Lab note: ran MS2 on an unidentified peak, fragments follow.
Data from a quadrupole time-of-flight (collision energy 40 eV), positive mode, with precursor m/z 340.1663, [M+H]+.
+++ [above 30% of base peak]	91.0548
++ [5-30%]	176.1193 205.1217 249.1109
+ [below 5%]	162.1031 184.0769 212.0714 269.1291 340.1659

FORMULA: C19H21N3O3
SMILES: CC1CN(C(=O)c2ccc(OCc3ccccc3)cn2)CC(=O)N1C
